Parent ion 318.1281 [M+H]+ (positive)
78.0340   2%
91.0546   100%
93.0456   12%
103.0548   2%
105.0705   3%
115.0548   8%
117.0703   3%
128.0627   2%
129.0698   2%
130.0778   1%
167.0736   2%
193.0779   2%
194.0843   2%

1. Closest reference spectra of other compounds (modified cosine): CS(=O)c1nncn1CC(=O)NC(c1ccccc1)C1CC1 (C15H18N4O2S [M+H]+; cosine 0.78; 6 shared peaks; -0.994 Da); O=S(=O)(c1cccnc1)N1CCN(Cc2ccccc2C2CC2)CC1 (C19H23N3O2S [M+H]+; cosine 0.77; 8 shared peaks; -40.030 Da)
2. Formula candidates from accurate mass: C12H22ClF2NO4 (+0.9 ppm), C11H22F2NO5P (+1.4 ppm), C21H16FNO (-2.4 ppm), C16H19N3O2S (+3.2 ppm); 49 CHNOPSFCl formulas within 10 ppm
3. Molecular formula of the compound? C16H19N3O2S
4. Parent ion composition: C16H20N3O2S+
5. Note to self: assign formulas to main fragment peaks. 115.0548 C9H7+, 93.0456 C5H5N2+, 91.0546 C7H7+
6. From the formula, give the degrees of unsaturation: 9
7. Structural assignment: NS(=O)(=O)c1cccnc1NCC1(c2ccccc2)CCC1
8. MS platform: Bruker timsTOF Pro 2
9. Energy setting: 60 eV
10. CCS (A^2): 169.0
